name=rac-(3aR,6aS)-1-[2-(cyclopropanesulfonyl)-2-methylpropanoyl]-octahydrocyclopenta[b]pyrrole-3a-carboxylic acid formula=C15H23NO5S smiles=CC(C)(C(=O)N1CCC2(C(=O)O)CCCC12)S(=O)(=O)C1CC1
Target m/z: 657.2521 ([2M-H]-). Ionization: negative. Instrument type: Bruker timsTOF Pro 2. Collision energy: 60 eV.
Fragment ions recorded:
63.963 ... 3 / 105.001 ... 19 / 107.017 ... 93 / 147.049 ... 100 / 284.133 ... 53
328.122 ... 87
Collision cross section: 243.9
